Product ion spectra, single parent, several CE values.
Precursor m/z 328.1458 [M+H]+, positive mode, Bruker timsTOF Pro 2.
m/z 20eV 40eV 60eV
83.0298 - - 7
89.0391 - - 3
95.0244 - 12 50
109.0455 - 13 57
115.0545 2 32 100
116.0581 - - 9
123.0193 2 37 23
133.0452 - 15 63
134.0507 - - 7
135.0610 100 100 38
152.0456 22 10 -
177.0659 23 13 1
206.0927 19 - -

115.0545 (C9H7+) becomes the base peak at high energy, while 135.0610 (C9H8F+) holds that role at low energy.
1. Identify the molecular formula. C18H18FN3O2
2. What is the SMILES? c1ccc(C2CCN2C(=O)c2cnc(OCC3CC3)cn2)c(F)c1
